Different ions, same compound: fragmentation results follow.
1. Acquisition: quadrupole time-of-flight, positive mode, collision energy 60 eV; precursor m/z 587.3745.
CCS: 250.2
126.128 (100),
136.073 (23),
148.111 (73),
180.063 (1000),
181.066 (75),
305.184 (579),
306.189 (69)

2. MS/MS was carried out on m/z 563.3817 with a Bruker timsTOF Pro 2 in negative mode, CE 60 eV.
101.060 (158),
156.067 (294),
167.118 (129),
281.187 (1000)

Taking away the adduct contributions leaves 282.1926 from 587.3745 as [2M+Na]+; 282.1945 from 563.3817 as [2M-H]-.
1. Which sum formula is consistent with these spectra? C15H26N2O3
2. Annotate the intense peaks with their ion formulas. from the [2M+Na]+ precursor, 305.184 C15H26N2NaO3+; 180.063 C7H11NNaO3+; 126.128 C8H16N+
3. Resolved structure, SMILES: CC(C)C(CNC(=O)N1CCC(C2CC2)CC1)C(=O)O
